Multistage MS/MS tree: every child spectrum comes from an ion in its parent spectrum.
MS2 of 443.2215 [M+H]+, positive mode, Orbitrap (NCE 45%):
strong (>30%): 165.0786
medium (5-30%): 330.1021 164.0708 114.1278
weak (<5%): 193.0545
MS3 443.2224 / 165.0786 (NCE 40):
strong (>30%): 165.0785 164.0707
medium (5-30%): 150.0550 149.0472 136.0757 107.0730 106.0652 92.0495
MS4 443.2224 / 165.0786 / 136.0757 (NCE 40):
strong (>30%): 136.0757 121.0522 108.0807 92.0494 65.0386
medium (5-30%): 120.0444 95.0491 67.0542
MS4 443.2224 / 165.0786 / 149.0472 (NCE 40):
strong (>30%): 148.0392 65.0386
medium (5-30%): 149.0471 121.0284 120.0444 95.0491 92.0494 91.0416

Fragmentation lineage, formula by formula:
C22H31N6O2S+, minus C13H20N5S gives C9H11NO2+, minus CHO gives C8H10NO+
C22H31N6O2S+, minus C13H20N5S gives C9H11NO2+, minus CH4 gives C8H7NO2+
{"formula": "C22H30N6O2S", "class": "Aryl thioethers", "smiles": "CN(C)c1cc2c(cc1Sc1nc3c(N)nccc3n1CCNCC(C)(C)C)OCO2"}
